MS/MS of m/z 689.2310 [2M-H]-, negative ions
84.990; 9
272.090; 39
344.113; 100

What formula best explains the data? C16H18F3NO4. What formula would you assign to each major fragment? 272.090 C13H13F3NO2-, 84.990 CF3O-. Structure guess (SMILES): CCN(CCC(=O)O)C(=O)C1CC1c1ccccc1OC(F)(F)F. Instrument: Bruker timsTOF Pro 2. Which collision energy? 20/40/60 eV combined. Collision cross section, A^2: 249.6.
